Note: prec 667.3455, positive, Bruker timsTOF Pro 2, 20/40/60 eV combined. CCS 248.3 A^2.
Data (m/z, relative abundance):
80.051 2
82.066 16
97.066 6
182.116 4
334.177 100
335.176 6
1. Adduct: [2M+H]+
2. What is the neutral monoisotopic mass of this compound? 333.1689
3. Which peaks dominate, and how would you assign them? 334.177 C17H24N3O4+; 97.066 C6H9O+
4. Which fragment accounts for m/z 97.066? C6H9O+
5. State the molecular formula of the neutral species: C17H23N3O4
6. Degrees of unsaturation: 8
7. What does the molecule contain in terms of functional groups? alcohol; benzene ring
8. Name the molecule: 3-[(4-{1-[4-(hydroxymethyl)phenoxy]ethyl}-1H-1,2,3-triazol-1-yl)methyl]oxan-3-ol
9. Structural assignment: CC(Oc1ccc(CO)cc1)c1cn(CC2(O)CCCOC2)nn1
